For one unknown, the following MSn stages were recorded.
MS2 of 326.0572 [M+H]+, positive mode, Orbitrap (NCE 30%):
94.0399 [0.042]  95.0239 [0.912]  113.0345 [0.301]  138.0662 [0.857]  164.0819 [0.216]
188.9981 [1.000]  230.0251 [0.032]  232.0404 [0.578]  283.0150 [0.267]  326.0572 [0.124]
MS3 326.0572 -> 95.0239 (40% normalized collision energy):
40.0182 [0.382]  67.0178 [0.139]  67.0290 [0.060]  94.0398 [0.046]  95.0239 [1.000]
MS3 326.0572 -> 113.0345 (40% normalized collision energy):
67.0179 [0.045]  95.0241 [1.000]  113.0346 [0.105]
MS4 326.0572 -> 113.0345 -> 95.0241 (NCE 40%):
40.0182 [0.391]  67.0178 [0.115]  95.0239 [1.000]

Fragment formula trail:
C13H14Cl2N5O+ -(C9H11Cl2N3)-> C4H3N2O+
formula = C13H13Cl2N5O
smiles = O=C(c1ccn[nH]1)N1CCN(c2ncc(Cl)cc2Cl)CC1
